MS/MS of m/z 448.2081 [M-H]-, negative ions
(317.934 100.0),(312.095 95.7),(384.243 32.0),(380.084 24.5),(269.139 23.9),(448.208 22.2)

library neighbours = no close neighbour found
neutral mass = 449.2148
candidate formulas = C16H32FN9OS2 (-0.3 ppm), C15H34ClF2N7O2S (+0.6 ppm), C23H32FN3O3S (+1.2 ppm); 73 CHNOPSFCl formulas within 5 ppm
formula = C23H32FN3O3S
instrument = Orbitrap ID-X
collision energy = 20% (normalized)
